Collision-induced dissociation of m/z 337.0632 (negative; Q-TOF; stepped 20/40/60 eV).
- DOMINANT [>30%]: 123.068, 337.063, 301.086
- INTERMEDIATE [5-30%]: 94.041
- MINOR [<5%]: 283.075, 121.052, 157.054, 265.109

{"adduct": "[M-H]-", "neutral_mass": "338.0701", "formula": "C15H16Cl2N4O", "fragments": "301.086 C15H14ClN4O-, 283.075 C15H12ClN4-, 123.068 C5H7N4-, 94.041 C4H4N3-", "neutral_losses": "ClH (hydrogen chloride) to 301.086", "smiles": "CC(Cc1ccc(Cl)cc1Cl)C(=O)NCc1nccc(N)n1"}
